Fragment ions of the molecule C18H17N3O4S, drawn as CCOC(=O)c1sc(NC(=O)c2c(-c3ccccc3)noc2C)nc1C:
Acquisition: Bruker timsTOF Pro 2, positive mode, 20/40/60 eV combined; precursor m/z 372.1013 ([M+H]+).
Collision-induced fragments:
over 30%: 372.1019, 144.0453
5 to 30%: 186.0558, 116.0503, 77.0389
up to 5%: 159.0233
Collision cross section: 186.4
